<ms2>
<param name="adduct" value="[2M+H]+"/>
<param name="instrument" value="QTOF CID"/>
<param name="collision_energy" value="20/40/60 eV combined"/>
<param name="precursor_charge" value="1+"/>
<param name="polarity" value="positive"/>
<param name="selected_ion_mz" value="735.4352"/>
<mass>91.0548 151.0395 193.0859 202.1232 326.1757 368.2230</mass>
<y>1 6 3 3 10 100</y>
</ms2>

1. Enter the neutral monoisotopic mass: 367.2147
2. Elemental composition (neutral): C23H29NO3
3. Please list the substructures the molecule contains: amide, methoxy, benzene ring, piperidine
4. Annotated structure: COc1cc(C(=O)N2CCC(Cc3ccccc3)CC2)ccc1OC(C)C
5. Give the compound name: 4-benzyl-1-[3-methoxy-4-(propan-2-yloxy)benzoyl]piperidine
